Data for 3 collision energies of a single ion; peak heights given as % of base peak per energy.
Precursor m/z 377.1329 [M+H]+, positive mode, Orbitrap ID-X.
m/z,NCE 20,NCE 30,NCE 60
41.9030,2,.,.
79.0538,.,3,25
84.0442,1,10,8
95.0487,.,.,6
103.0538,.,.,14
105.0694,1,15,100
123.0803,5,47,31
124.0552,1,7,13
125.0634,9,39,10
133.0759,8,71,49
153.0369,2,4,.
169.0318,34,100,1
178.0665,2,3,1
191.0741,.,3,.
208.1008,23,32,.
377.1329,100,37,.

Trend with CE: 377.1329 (C19H22FN2O3S+) dominant early, 105.0694 (C8H9+) dominant late.
Peak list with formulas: 169.0318 C8H9O2S+; 124.0552 C7H7FN+; 105.0694 C8H9+; 103.0538 C8H7+; 84.0442 C4H6NO+; 79.0538 C6H7+. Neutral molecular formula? C19H21FN2O3S. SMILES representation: Cc1ccc(S(=O)(=O)NCC2CC(=O)N(c3ccc(F)cc3)C2)cc1C.
